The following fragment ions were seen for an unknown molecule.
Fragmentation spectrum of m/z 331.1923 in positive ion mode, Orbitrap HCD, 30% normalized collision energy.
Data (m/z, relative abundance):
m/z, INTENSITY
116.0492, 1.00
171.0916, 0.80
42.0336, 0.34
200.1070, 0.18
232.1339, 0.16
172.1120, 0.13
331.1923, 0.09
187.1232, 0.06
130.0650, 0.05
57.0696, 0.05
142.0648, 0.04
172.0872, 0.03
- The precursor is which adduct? [M+H]+
- Neutral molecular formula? C21H22N4
- Structure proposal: CC(C)c1nc2ccccc2n1C1CN(Cc2cccc(C#N)c2)C1
